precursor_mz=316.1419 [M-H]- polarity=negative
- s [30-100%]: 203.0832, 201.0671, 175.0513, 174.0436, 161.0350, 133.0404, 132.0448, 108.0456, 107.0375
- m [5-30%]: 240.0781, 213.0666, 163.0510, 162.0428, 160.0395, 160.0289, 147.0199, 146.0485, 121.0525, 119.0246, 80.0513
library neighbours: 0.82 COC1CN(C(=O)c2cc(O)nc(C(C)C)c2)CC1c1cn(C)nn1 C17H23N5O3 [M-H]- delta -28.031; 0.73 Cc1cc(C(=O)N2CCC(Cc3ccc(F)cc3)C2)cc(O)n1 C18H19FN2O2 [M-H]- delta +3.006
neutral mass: 317.1488
candidate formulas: C15H19N5O3 (+1.2 ppm), C13H21F2N5S (+1.9 ppm), C8H24FN7OS2 (+7.6 ppm); 31 CHNOPSFCl formulas within 10 ppm
formula: C15H19N5O3
fragments: 203.0832 C11H11N2O2-; 201.0671 C11H9N2O2-; 161.0350 C8H5N2O2-; 133.0404 C7H5N2O-; 108.0456 C6H6NO-
groups: amide; methoxy; pyridine; pyrrolidine
name: 4-[(3S,4S)-3-methoxy-4-(1-methyl-1H-1,2,3-triazol-4-yl)pyrrolidine-1-carbonyl]-6-methylpyridin-2-ol
smiles: COC1CN(C(=O)c2cc(C)nc(O)c2)CC1c1cn(C)nn1
instrument: Bruker timsTOF Pro 2
collision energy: 60 eV
ccs: 173.6
